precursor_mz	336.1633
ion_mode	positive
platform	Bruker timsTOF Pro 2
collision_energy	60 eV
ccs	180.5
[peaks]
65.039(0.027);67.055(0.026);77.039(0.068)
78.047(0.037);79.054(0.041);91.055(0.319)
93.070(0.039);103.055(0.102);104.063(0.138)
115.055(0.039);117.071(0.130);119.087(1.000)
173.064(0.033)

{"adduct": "[M+H]+", "neutral_mass": "335.1555", "precursor_ion": "C18H26NO3S+", "formula": "C18H25NO3S", "rdbe": "7", "smiles": "CCc1cccc(CC(=O)N2CCCS(=O)(=O)CC2C2CC2)c1"}
